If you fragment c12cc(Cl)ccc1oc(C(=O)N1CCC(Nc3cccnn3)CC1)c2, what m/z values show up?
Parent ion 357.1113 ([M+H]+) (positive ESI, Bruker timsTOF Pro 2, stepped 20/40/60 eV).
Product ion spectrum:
96.0562 = 55; 123.0002 = 225; 178.9905 = 999; 208.0171 = 23; 262.0639 = 142;
357.1122 = 738
CCS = 184.7
